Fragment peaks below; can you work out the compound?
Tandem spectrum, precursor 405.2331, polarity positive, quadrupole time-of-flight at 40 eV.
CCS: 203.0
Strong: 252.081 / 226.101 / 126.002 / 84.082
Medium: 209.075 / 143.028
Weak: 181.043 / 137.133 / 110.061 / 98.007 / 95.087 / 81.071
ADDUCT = [M+H]+
NEUTRAL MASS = 404.2246
PRECURSOR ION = C21H33N4O2S+
DIAGNOSTIC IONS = 84.082 = tetrahydropyridinium (piperidine type)
FORMULA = C21H32N4O2S
GROUPS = amide; urea; piperidine; thiazole
SMILES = Cc1ncsc1C(=O)NC1CCN(C(=O)NC2CCC3CCCCC3C2)CC1
NAME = N-(decahydronaphthalen-2-yl)-4-(4-methyl-1,3-thiazole-5-amido)piperidine-1-carboxamide
